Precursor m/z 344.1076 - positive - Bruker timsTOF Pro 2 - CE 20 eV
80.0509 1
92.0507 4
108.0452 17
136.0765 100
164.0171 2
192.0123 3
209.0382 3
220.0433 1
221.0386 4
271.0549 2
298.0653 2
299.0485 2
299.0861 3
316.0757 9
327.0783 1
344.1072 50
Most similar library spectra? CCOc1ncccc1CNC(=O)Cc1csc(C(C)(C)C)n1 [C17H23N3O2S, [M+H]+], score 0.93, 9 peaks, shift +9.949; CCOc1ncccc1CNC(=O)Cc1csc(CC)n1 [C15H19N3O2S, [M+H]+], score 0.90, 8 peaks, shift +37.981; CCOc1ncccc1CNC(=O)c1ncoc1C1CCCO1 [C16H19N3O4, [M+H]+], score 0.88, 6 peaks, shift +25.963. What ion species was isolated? [M+H]+. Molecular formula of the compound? C17H17N3O3S. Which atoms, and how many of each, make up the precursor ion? C17H18N3O3S+. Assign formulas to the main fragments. 316.0757 C15H14N3O3S+; 136.0765 C8H10NO+; 108.0452 C6H6NO+. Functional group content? amide; pyridine; furan; thiazole. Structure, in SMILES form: o1ccc(-c2nc(CC(=O)NCc3cccnc3OCC)cs2)c1.
